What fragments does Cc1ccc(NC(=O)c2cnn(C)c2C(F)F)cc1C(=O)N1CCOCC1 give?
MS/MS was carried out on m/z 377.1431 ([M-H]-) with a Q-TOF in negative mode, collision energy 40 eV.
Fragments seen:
strong (>30%): 91.031 [C5H3N2-] 111.037 [C5H4FN2-] 131.043 [C5H5F2N2-] 216.095 224.083 [C13H10N3O-] 309.136 [C17H17N4O2-] 337.132 [C18H17N4O3-]
medium (5-30%): 282.126
CCS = 190.5
